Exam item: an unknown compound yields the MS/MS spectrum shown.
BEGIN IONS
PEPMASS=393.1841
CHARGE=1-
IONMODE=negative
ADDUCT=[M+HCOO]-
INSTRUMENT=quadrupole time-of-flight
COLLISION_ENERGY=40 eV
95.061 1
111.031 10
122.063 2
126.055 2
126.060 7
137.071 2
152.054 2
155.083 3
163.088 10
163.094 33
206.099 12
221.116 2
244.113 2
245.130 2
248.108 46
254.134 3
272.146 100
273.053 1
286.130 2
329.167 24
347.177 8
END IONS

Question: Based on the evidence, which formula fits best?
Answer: C19H25FN2O3
Question: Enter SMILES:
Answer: C1(O)CN(C(=O)c2ccc(F)c(CC=C(C)C)c2)CC1CC(=O)NC
